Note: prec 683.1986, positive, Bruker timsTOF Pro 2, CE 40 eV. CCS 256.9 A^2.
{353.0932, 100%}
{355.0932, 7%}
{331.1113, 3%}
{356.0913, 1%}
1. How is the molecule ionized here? [2M+Na]+
2. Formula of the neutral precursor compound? C17H18N2O3S
